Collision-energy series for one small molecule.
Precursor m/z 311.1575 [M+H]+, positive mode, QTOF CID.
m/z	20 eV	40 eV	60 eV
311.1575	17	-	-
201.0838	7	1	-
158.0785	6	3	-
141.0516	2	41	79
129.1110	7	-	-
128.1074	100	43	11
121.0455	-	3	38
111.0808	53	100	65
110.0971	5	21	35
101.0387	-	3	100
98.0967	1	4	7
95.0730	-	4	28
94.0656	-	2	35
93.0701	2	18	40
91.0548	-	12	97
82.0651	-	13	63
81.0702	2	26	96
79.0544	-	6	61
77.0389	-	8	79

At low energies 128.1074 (C7H14NO+) dominates the spectrum; 101.0387 (C8H5+) does so at high energies.
What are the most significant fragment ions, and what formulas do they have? 141.0516 C8H7F2+; 128.1074 C7H14NO+; 111.0808 C7H11O+; 110.0971 C7H12N+; 101.0387 C8H5+; 95.0730 C6H9N+; 94.0656 C6H8N+; 93.0701 C7H9+
Predicted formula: C16H20F2N2O2
Any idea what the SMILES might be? O=C(NCCc1cccc(F)c1F)NC1CC12CCOCC2
